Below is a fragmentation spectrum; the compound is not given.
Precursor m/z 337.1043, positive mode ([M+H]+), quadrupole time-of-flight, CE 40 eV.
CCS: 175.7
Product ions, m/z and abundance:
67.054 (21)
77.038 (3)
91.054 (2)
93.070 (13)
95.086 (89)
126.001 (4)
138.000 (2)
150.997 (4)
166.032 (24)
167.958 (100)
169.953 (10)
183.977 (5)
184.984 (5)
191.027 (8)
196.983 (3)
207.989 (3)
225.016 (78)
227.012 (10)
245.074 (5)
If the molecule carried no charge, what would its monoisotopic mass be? 336.0966
Composition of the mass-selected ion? C16H21N2O2S2+
Elemental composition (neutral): C16H20N2O2S2
Candidate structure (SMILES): C=CCn1c(SCC2(O)CCCCC2)nc2sccc2c1=O
